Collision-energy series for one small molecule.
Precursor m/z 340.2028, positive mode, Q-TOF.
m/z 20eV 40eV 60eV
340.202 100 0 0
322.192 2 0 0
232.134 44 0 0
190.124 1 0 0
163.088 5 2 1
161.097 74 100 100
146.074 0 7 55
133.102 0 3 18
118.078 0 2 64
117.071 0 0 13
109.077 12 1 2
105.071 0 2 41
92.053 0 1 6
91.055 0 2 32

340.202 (C20H26N3O2+) dominates at low energy and 161.097 (C11H13O+) at high energy.
Which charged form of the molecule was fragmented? [M+H]+
Best-fit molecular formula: C20H25N3O2
Structure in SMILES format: CC(C)(C)c1ccc(C(=O)NCCC(=O)NCc2ccncc2)cc1
